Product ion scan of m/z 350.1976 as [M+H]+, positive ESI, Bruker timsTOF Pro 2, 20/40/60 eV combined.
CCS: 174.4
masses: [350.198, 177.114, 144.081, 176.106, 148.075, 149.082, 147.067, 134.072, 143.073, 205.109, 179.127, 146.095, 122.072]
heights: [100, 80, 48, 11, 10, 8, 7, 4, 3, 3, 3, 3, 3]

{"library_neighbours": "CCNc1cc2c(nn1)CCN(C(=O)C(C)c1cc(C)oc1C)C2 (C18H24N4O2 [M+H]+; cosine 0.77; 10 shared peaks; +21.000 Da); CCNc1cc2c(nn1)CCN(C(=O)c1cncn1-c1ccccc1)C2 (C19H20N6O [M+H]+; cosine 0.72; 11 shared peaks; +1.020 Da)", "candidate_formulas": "C20H23N5O (+0.2 ppm), C17H32FNOS2 (-1.8 ppm), C17H24FN5O2 (-3.1 ppm), C17H27N5OS (-9.5 ppm); 30 CHNOPSFCl formulas within 10 ppm", "formula": "C20H23N5O", "fragments": "177.114 C9H13N4+, 149.082 C7H9N4+, 147.067 C7H7N4+, 144.081 C10H10N+, 134.072 C7H8N3+", "groups": "amide; benzene ring; indole", "smiles": "CCNc1cc2c(nn1)CCN(C(=O)Cn1c(C)cc3ccccc31)C2"}
